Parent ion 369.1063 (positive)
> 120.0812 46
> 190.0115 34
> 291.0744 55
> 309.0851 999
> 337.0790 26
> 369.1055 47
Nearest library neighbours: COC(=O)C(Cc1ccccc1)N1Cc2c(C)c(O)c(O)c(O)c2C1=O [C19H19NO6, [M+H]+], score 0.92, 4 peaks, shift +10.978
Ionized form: [M+H]+
Candidate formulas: C19H19ClF2O3 (-0.1 ppm), C17H15F3N2O4 (+1.7 ppm), C23H16N2OS (+1.9 ppm), C10H22ClFN2O9 (-2.1 ppm); 139 CHNOPSFCl formulas within 10 ppm
Molecular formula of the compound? C17H15F3N2O4
Which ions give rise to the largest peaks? 309.0851 C15H12F3N2O2+; 291.0744 C15H10F3N2O+; 190.0115 C7H3F3NO2+; 120.0812 C8H10N+
Give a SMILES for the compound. COC(=O)C(Cc1ccccc1)NC(=O)c1ccc(C(F)(F)F)[nH]c1=O
Instrument: Bruker timsTOF Pro 2
Energy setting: 20 eV
CCS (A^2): 175.6
